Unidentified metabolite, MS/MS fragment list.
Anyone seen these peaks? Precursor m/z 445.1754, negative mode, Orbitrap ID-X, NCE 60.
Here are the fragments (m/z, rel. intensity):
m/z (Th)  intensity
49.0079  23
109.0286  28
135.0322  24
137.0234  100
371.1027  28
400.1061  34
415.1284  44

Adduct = [M-H]-
Formula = C26H26N2O5
Smiles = c1(C(=O)Nc2ccc3c(c2)CCCN3C(=O)c2ccccc2)cc(OC)c(OC)c(OC)c1
Name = N-(1-benzoyl-1,2,3,4-tetrahydroquinolin-6-yl)-3,4,5-trimethoxybenzamide
